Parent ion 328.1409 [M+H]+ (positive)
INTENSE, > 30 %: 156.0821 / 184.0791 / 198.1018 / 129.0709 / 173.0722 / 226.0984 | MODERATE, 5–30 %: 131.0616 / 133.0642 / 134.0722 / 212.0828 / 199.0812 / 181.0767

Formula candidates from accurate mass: C8H19ClFN9O2 (+0.6 ppm), C15H25Cl2F2N (+1.3 ppm), C16H17N5O3 (+1.5 ppm), C11H17F4N5O2 (+5.5 ppm), C9H22FN7OS2 (+7.6 ppm); 41 CHNOPSFCl formulas within 10 ppm
Neutral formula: C16H17N5O3
Structure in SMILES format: CCOC(=O)CCC12CCC(=O)N1c1ccccc1-c1nnnn12
Which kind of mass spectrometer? Bruker timsTOF Pro 2
Energy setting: 40 eV
CCS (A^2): 170.8
